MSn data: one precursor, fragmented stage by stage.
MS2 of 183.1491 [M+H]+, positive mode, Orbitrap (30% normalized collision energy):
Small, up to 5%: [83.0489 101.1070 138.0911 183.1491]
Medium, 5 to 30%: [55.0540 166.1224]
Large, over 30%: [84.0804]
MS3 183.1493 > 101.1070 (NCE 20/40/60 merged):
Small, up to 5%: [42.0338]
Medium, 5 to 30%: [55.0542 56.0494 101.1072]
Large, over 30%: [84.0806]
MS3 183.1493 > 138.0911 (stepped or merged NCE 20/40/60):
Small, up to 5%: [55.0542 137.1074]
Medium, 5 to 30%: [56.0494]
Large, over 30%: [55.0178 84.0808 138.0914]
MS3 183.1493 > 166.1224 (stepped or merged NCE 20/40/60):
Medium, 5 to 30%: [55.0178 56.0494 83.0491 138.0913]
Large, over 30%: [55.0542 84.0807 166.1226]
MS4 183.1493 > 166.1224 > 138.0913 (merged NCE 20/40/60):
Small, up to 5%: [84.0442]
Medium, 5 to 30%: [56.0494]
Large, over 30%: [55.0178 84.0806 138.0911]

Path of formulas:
C10H19N2O+ -(C5H6O)-> C5H13N2+
C10H19N2O+ -(C2H7N)-> C8H12NO+
C10H19N2O+ -(H3N)-> C10H16NO+ -(C2H4)-> C8H12NO+
formula: C10H18N2O
smiles: NC1CCCN(C(=O)C2CCC2)C1
